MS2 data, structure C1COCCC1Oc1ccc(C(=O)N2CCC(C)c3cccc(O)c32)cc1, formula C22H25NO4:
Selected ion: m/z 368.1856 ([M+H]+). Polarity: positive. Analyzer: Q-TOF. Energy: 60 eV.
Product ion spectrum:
65.0394 (2), 93.0343 (31), 121.0290 (100), 122.0607 (6), 136.0760 (4)
